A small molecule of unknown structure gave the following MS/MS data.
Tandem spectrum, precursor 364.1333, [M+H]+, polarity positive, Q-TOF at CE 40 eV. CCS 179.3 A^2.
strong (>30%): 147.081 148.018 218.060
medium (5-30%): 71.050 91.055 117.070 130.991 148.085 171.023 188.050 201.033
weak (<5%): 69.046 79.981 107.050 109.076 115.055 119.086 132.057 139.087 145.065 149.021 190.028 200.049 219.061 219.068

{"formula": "C17H21N3O4S", "name": "N-(4-methoxy-2,3-dihydro-1H-inden-1-yl)-1-(oxolan-3-yl)-1H-pyrazole-4-sulfonamide", "smiles": "c1ccc2c(c1OC)CCC2NS(=O)(=O)c1cnn(C2CCOC2)c1"}
